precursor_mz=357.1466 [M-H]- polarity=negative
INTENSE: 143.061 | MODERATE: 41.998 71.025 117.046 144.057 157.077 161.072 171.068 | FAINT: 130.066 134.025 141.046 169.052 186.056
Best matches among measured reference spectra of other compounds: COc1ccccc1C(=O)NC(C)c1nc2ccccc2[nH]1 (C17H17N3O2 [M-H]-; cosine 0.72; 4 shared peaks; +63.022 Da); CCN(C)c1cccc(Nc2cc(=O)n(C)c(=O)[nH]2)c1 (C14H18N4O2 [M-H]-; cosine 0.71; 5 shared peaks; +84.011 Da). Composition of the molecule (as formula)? C20H18N6O. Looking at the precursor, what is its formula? C20H17N6O-. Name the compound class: Tryptamines and derivatives. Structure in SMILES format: NC(Cc1c[nH]c2ccccc12)C(=O)NN=Cc1ccc2nccnc2c1. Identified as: Rhosin. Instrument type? Orbitrap ID-X. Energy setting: NCE 60%.
